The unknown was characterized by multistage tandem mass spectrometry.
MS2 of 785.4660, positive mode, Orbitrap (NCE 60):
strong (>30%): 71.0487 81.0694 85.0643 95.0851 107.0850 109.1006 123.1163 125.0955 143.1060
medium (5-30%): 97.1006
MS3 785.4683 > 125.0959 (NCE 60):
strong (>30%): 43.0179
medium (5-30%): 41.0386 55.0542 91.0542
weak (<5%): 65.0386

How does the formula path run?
C41H69O14+ -(C33H56O13)-> C8H13O+
Adduct: [M+H]+
Formula: C41H68O14
Name: Astragaloside IV
Smiles: CC(C)(O)C1CCC(C)(C2C(O)CC3(C)C4CC(OC5OC(CO)C(O)C(O)C5O)C5C(C)(C)C(OC6OCC(O)C(O)C6O)CCC56CC46CCC23C)O1
